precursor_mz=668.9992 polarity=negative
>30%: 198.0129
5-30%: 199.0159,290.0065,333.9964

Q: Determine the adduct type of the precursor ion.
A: [2M-H]-
Q: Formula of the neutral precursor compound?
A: C12H11ClFNO5S
Q: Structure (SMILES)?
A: O=C(O)C1CS(=O)(=O)CCN1C(=O)c1ccc(Cl)c(F)c1
Q: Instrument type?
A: Bruker timsTOF Pro 2
Q: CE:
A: 40 eV
Q: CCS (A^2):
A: 231.3
